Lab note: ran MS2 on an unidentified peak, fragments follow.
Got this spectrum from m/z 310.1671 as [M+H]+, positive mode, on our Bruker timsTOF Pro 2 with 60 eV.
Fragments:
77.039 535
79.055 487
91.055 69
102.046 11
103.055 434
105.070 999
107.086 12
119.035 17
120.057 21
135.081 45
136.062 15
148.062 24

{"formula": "C17H19N5O", "name": "9-cyclopropyl-N-[(3-methoxy-2-methylphenyl)methyl]-9H-purin-6-amine", "smiles": "COc1cccc(CNc2ncnc3c2ncn3C2CC2)c1C"}
